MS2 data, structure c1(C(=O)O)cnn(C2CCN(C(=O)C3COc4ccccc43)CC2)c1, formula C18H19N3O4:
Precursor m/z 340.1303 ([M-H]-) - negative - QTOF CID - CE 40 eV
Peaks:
>30%: m/z 117.0342,119.0503,147.0452,150.1038
5-30%: m/z 67.0303,111.0195,145.0292,296.1419
